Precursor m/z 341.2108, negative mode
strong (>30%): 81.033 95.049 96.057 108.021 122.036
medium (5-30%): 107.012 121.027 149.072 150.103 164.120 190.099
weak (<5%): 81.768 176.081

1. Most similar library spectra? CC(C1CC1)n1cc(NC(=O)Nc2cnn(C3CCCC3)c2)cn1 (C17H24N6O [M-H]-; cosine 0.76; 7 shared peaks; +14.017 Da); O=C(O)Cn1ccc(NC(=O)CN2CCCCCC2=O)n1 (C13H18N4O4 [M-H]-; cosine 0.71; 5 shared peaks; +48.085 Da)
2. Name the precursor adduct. [M-H]-
3. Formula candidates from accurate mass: C15H27FN6O2 (+0.4 ppm), C18H26N6O (+3.7 ppm), C18H34N2S2 (+5.1 ppm), C17H30N2O5 (+7.6 ppm); 24 CHNOPSFCl formulas within 10 ppm
4. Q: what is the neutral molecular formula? C18H26N6O
5. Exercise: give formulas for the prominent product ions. 190.099 C10H12N3O-, 164.120 C9H14N3-, 150.103 C8H12N3-, 149.072 C8H9N2O-, 122.036 C5H4N3O-, 108.021 C4H2N3O-, 107.012 C4HN3O-, 96.057 C4H6N3-
6. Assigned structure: Cc1c(NC(=O)Nc2cnn(C(C)C3CC3)c2)cnn1C1CCCC1
7. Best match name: 1-(1-cyclopentyl-5-methyl-1H-pyrazol-4-yl)-3-[1-(1-cyclopropylethyl)-1H-pyrazol-4-yl]urea
8. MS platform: Bruker timsTOF Pro 2
9. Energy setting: 40 eV
10. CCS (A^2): 200.6
